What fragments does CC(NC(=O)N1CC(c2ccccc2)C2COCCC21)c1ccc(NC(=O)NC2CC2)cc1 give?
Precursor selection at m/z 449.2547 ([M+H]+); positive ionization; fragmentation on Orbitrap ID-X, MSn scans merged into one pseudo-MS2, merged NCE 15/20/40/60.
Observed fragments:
Tall: m/z 120.081,203.118
Medium: m/z 103.054,273.160,230.118,177.102,58.065,93.057,95.049,204.138
Short: m/z 77.039,146.060,91.054,94.065,141.070,93.070,118.065,51.023,247.144,143.085
